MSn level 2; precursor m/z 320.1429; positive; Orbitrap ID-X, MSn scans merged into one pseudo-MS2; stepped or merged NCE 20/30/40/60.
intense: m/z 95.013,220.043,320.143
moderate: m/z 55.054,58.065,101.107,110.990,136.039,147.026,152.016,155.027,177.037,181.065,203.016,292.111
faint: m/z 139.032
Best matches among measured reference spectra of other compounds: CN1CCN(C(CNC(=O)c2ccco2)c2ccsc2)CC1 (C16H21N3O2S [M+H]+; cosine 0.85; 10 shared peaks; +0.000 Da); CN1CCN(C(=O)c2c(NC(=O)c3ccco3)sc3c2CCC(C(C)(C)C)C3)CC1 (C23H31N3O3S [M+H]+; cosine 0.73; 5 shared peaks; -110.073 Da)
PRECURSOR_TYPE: [M+H-H2O]+
Anyone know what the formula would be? C16H23N3O3S
Q: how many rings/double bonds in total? 7
2D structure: CCN1CCN(S(=O)(=O)c2ccc(N3CCCC3=O)cc2)CC1
